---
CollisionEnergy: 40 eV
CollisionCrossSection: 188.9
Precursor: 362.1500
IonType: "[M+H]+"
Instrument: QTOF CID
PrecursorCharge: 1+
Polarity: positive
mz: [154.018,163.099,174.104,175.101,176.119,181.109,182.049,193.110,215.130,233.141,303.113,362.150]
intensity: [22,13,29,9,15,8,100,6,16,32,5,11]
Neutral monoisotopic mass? 361.1418. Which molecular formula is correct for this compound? C16H20ClN7O. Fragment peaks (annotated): 303.113 C14H16ClN6+; 233.141 C12H17N4O+; 182.049 C8H9ClN3+; 154.018 C6H5ClN3+. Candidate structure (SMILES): CNC(=O)c1nc(C)c(C)c(N2CCC(Nc3ncncc3Cl)C2)n1. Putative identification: 4-[(3R)-3-[(5-chloropyrimidin-4-yl)amino]pyrrolidin-1-yl]-N,5,6-trimethylpyrimidine-2-carboxamide.
